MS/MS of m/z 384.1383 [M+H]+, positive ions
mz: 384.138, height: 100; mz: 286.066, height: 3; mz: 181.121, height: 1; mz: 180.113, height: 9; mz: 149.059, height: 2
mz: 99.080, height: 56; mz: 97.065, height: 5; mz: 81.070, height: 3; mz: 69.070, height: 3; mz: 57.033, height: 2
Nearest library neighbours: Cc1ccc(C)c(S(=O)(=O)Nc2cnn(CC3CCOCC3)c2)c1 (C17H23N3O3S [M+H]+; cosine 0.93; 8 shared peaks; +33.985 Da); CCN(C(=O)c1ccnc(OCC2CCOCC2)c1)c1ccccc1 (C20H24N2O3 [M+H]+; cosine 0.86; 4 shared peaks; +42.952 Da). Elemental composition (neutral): C17H22FN3O4S. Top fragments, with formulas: 180.113 C9H14N3O+; 99.080 C6H11O+; 97.065 C6H9O+. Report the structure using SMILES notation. CCOc1ccc(S(=O)(=O)Nc2cnn(CC3CCOCC3)c2)cc1F. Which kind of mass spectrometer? Orbitrap ID-X. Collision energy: NCE 20.
